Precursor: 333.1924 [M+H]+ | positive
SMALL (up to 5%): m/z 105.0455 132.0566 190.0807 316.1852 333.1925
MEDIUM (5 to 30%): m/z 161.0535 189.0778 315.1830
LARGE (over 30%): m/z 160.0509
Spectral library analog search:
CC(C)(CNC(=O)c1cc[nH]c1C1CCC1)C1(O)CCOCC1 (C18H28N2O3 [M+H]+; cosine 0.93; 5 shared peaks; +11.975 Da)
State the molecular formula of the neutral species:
C17H24N4O3
Molecular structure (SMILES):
c1cc(C)nc2c(C(=O)NCC(C)(C)C3(O)CCOCC3)cnn12
So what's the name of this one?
N-[2-(4-hydroxyoxan-4-yl)-2-methylpropyl]-5-methylpyrazolo[1,5-a]pyrimidine-3-carboxamide
Instrument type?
Bruker timsTOF Pro 2
CE:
stepped 20/40/60 eV
CCS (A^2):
180.6
